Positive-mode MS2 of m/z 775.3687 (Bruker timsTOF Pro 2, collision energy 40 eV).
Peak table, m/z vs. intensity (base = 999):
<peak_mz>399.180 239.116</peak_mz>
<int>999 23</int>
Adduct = [2M+Na]+
Neutral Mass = 376.1899
Formula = C22H24N4O2
Fragments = 399.180 C22H24N4NaO2+
Groups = amide; tertiary amine; benzene ring; piperidine
Smiles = Cc1ccccc1-c1noc(CN2CCCC(C(=O)Nc3ccccc3)C2)n1
